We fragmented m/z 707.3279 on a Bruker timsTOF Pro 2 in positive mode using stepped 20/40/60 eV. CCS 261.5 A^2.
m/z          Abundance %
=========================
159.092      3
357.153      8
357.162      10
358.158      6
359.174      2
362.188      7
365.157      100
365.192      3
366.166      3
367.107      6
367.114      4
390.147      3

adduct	[2M+Na]+
formula	C18H22N4O3
smiles	Cc1ccc(C)c(OCC(=O)N2CCN(c3cnn(C)c3)C(=O)C2)c1
